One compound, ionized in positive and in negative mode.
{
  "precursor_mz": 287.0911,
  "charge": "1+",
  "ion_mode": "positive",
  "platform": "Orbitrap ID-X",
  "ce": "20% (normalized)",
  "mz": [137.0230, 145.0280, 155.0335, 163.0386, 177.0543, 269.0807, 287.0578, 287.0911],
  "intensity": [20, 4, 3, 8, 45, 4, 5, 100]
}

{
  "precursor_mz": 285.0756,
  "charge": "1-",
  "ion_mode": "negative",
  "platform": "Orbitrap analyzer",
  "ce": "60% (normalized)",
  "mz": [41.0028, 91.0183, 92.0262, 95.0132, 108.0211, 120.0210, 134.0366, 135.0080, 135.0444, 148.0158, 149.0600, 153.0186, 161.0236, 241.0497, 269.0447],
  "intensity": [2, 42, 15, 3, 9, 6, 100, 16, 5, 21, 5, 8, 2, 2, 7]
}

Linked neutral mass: 286.0838 from 287.0911 as [M+H]+; 286.0829 from 285.0756 as [M-H]-
Q: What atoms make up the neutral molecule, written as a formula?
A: C16H14O5
Q: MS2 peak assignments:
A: from the [M-H]- precursor, 135.0080 C7H3O3-; 134.0366 C8H6O2-; 108.0211 C6H4O2-; 92.0262 C6H4O-; 91.0183 C6H3O-
Q: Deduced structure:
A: COc1cc(C=CC(=O)c2ccc(O)cc2O)ccc1O
Q: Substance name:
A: Homobutein
